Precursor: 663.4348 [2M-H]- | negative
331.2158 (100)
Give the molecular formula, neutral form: C18H28N4O2. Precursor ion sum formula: C36H55N8O4-. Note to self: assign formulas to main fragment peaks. 331.2158 C18H27N4O2-. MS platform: Bruker timsTOF Pro 2. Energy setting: 40 eV. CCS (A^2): 294.1.
